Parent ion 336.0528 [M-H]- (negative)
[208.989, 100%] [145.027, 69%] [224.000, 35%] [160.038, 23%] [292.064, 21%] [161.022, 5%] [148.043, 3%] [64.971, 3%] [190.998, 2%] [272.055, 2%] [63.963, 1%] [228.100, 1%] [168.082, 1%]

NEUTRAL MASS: 337.0596
FORMULA: C13H14F3NO4S
SMILES: O=C(O)C1CCN(S(=O)(=O)c2cccc(C(F)(F)F)c2)CC1
INSTRUMENT: Bruker timsTOF Pro 2
COLLISION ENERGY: 40 eV
CCS: 172.3
